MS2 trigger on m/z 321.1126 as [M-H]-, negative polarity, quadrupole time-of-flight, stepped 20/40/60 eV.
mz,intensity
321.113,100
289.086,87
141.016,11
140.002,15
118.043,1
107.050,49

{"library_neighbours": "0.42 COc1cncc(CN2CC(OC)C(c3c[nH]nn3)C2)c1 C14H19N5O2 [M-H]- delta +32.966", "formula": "C15H19ClN4O2", "precursor_ion": "C15H18ClN4O2-", "fragments": "289.086 C14H14ClN4O-, 107.050 C7H7O-", "groups": "methoxy; tertiary amine; benzene ring; pyrrolidine; aryl chloride", "name": "4-[(3S,4S)-1-[(4-chloro-2-methoxyphenyl)methyl]-4-methoxypyrrolidin-3-yl]-1H-1,2,3-triazole", "smiles": "COc1cc(Cl)ccc1CN1CC(OC)C(c2c[nH]nn2)C1"}
